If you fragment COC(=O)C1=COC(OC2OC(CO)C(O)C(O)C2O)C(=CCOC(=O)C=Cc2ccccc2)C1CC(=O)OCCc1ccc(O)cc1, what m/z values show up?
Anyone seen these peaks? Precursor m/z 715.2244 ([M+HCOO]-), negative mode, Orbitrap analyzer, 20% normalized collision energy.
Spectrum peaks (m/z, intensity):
abundant, 30-100% at m/z 147.0450 [C9H7O2-] / 291.0858 [C15H15O6-] / 315.1220 [C18H19O5-].
less abundant, 5-30% at m/z 101.0242 [C4H5O3-] / 179.0346 [C9H7O4-] / 195.0656 [C10H11O4-] / 359.1112 [C19H19O7-] / 405.1320 [C24H21O6-] / 507.1642 [C28H27O9-].
low abundance, 0-5% at m/z 59.0136 [C2H3O2-] / 89.0242 [C3H5O3-] / 151.0763 [C9H11O2-] / 179.0552 [C6H11O6-] / 215.0706 [C13H11O3-].
